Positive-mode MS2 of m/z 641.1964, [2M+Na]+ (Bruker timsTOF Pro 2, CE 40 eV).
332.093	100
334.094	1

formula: C15H19NO4S
fragments: 332.093 C15H19NNaO4S+
